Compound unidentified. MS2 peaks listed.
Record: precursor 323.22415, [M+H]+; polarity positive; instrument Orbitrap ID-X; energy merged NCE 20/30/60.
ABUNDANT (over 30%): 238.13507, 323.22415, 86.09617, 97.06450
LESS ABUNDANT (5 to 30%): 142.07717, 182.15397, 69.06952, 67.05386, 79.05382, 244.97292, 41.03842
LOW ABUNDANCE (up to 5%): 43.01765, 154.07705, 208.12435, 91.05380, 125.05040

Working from [M+H]+: M = 323.22415 - 1.0073 = 322.2169 Da.
8 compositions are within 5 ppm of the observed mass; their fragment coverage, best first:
C17H27FN4O -0.1 ppm, 98%
C19H31ClN2 -2.2 ppm, 64%
C14H28F2N4O2 -3.6 ppm, 47%
Under C17H27FN4O, m/z 97.06450 reads as C6H9O+; under C19H31ClN2 it has no valid formula.
The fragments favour C17H27FN4O (-0.1 ppm; RDBE 6).
Observed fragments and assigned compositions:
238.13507 C12H17FN3O+, loss of piperidine (C5H11N)
182.15397 C11H20NO+, loss of C6H8FN3
142.07717 C6H9FN3+, loss of C11H19NO
97.06450 C6H9O+, loss of C11H19FN4
86.09617 C5H12N+, loss of C12H16FN3O
79.05382 C6H7+, loss of C11H21FN4O
69.06952 C5H9+, loss of C12H19FN4O
67.05386 C5H7+, loss of C12H21FN4O
41.03842 C3H5+, loss of C14H23FN4O
Which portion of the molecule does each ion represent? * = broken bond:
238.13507 *C1(CNc2nc(C)nc(C)c2F)CCOCC1
182.15397 *CC1(N2CCCCC2)CCOCC1
142.07717 *Nc1nc(C)nc(C)c1F
97.06450 *CC1(*)CCOCC1
Final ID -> Cc1nc(C)c(F)c(NCC2(N3CCCCC3)CCOCC2)n1 | C17H27FN4O
